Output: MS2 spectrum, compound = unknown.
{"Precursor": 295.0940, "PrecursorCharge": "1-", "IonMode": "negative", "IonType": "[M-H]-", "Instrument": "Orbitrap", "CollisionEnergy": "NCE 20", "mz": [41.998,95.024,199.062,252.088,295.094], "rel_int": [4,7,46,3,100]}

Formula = C14H12N6O2
Smiles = c1(-c2n[nH]c(C)n2)cccc(NC(=O)c2ccc(=O)[nH]n2)c1
